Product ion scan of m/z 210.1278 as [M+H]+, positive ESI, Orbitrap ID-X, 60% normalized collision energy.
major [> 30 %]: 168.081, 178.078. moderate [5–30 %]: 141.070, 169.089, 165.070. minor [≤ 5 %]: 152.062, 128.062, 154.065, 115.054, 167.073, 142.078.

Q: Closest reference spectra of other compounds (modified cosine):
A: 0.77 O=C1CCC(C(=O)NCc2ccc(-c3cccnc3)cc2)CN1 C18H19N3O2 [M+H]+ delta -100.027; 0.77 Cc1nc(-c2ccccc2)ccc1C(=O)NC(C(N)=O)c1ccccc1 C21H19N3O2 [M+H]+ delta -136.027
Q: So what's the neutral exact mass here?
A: 209.1204
Q: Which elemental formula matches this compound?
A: C15H15N
Q: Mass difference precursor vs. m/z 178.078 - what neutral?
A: CH6N
Q: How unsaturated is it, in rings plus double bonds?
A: 9
Q: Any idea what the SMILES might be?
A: c1c(C23CNCC2C3)ccc2ccccc12
Q: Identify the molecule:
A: Centanafadine
